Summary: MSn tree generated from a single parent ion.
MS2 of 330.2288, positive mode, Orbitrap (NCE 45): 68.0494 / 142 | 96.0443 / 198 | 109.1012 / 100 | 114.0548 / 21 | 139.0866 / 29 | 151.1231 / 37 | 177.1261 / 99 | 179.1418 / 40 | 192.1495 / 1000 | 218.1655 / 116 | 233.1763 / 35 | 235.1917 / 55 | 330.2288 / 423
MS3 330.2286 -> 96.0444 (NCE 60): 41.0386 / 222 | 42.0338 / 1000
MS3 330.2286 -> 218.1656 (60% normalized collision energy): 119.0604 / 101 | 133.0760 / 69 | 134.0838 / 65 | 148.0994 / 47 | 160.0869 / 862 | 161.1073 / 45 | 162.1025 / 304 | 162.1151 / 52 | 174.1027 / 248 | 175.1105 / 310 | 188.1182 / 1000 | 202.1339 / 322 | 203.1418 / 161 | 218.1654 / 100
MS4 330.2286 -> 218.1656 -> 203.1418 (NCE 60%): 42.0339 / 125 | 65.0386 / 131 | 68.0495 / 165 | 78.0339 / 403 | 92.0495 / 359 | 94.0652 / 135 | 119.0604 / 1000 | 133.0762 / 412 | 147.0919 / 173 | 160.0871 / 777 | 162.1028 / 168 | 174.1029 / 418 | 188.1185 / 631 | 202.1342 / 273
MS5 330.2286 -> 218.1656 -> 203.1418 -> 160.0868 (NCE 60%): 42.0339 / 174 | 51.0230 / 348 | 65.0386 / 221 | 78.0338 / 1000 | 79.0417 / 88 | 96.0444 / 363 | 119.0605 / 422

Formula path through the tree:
C18H28N5O+ -(C13H22N4)-> C5H6NO+
C18H28N5O+ -(C5H8N2O)-> C13H20N3+ -(CH3)-> C12H17N3+ -(C3H7)-> C9H10N3+
What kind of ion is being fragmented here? [M+H]+. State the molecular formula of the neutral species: C18H27N5O. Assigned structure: Cc1nc(N2CCN(Cc3coc(C)n3)CC2)cc(C(C)(C)C)n1.
